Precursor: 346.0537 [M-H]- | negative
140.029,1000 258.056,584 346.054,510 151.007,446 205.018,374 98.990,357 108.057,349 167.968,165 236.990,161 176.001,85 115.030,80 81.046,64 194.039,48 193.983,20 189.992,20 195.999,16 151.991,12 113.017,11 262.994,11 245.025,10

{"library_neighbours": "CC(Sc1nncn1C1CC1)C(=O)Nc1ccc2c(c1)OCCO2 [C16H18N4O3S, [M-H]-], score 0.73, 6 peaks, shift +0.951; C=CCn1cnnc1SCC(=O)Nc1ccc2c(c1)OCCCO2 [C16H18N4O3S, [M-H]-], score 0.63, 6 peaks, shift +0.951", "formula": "C15H14ClN5OS", "fragments": "236.990 C10H6ClN2OS-, 205.018 C10H6ClN2O-, 194.039 C8H8N3OS-, 151.007 C7H4ClN2-, 140.029 C5H6N3S-, 115.030 C7H3N2-, 108.057 C5H6N3-", "smiles": "C=CCn1cnnc1SC(C)C(=O)Nc1ccc(C#N)c(Cl)c1", "instrument": "Bruker timsTOF Pro 2", "collision_energy": "20/40/60 eV combined", "ccs": "177.0"}
